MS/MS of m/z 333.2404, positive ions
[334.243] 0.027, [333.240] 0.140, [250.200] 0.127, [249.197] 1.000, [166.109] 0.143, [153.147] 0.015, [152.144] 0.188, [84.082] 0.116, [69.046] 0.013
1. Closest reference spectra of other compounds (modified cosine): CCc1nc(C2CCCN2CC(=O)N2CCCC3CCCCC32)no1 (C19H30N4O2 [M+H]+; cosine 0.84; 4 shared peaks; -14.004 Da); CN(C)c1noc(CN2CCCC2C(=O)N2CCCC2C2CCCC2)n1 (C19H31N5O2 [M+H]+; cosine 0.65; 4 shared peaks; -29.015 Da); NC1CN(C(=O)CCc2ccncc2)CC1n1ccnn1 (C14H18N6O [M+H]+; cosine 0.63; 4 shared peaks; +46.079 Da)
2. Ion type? [M+H]+
3. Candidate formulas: C17H28N6O (+2.0 ppm), C15H33N4O2P (-3.0 ppm), C22H30F2 (+4.7 ppm), C19H37ClS (+8.0 ppm); 14 CHNOPSFCl formulas within 10 ppm
4. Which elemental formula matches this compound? C17H28N6O
5. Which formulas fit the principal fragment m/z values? 249.197 C15H25N2O+; 166.109 C7H12N5+; 152.144 C10H18N+
6. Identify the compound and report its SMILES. Cn1nnnc1CN1CCCC1C(=O)N1CCCC1C1CCCC1
7. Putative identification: 5-{[(2S)-2-(2-cyclopentylpyrrolidine-1-carbonyl)pyrrolidin-1-yl]methyl}-1-methyl-1H-1,2,3,4-tetrazole
8. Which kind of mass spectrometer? Bruker timsTOF Pro 2
9. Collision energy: 20 eV
10. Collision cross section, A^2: 179.6
